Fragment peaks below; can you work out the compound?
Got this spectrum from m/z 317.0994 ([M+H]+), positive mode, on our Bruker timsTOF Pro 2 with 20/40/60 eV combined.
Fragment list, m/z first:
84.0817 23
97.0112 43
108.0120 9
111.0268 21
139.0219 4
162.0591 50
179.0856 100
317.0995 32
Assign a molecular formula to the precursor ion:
C13H21N2O3S2+
Best-fit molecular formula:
C13H20N2O3S2
2D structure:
CS(=O)(=O)N1CCCC1CNC(=O)CCc1ccsc1
Identity:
N-{[(2R)-1-methanesulfonylpyrrolidin-2-yl]methyl}-3-(thiophen-3-yl)propanamide
